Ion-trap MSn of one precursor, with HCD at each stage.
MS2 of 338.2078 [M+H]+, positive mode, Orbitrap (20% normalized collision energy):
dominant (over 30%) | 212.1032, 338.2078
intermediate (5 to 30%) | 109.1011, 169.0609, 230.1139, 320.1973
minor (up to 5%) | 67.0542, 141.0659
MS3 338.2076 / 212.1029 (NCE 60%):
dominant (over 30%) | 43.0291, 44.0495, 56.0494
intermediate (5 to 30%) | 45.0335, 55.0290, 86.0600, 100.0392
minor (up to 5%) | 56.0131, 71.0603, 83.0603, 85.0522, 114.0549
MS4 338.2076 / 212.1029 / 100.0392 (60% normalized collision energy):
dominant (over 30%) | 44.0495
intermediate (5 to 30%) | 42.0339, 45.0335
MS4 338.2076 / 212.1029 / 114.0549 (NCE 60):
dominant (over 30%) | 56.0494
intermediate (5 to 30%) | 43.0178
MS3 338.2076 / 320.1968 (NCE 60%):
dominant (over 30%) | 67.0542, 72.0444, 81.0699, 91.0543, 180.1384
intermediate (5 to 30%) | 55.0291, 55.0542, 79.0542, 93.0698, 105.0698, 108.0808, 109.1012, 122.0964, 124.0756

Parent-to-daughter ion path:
C17H28N3O4+, minus C8H14O gives C9H14N3O3+, minus C5H8N2O gives C4H6NO2+
C17H28N3O4+, minus C8H14O gives C9H14N3O3+, minus C4H6N2O gives C5H8NO2+
C17H28N3O4+, minus H2O gives C17H26N3O3+
Based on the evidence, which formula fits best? C17H27N3O4. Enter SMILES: CCc1noc(COCC(=O)N2CCOC3(CCCCCC3)C2)n1. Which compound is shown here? 2-[(3-ethyl-1,2,4-oxadiazol-5-yl)methoxy]-1-{1-oxa-4-azaspiro[5.6]dodecan-4-yl}ethan-1-one.
